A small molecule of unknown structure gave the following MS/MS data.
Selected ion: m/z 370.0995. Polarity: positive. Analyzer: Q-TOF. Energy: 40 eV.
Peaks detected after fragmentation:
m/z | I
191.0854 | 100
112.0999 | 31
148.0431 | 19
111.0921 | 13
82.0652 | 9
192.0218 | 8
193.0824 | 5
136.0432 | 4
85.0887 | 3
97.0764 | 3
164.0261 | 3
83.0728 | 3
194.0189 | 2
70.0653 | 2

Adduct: [M+H]+
Neutral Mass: 369.0914
Precursor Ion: C16H21ClN3O3S+
Fragments: 148.0431 C5H10NO2S+; 112.0999 C6H12N2+; 111.0921 C6H11N2+
Formula: C16H20ClN3O3S
Rdbe: 8
Groups: tertiary amine; sulfonamide; benzene ring; aryl chloride
Smiles: CS(=O)(=O)N1CCCN(Cc2cc(-c3ccc(Cl)cc3)no2)CC1
